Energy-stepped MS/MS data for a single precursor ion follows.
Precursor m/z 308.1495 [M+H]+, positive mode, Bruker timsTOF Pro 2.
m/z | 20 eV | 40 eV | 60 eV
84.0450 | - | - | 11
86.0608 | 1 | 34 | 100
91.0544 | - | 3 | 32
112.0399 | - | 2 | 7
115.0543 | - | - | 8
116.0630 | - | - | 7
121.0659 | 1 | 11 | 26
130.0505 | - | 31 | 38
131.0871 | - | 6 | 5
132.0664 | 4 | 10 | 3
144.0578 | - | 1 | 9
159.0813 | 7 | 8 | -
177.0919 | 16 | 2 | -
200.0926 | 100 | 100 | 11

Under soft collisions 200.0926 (C9H14NO4+) leads; under hard collisions 86.0608 (C4H8NO+) leads.
1. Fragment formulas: 200.0926 C9H14NO4+; 177.0919 C11H13O2+; 132.0664 C5H10NO3+; 130.0505 C5H8NO3+; 121.0659 C8H9O+; 91.0544 C7H7+; 86.0608 C4H8NO+; 84.0450 C4H6NO+
2. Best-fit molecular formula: C16H21NO5
3. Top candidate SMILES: Cc1ccccc1OCCCC(=O)N1CCOCC1C(=O)O
